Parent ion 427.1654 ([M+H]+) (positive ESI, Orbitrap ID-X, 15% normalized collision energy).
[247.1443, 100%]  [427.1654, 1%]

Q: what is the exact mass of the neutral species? 426.1571. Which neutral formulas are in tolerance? C26H28ClFS (-0.7 ppm), C18H23F5N2O4 (+0.8 ppm), C21H23ClN6O2 (+2.4 ppm), C16H28F5O5P (-3.1 ppm), C20H31N2O2PS2 (+3.9 ppm); 99 CHNOPSFCl formulas within 5 ppm. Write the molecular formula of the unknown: C21H23ClN6O2. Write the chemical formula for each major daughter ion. 247.1443 C14H19N2O2+. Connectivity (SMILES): CC(Oc1ccccc1)C(=O)N1CCN(Cc2nnnn2-c2ccc(Cl)cc2)CC1.
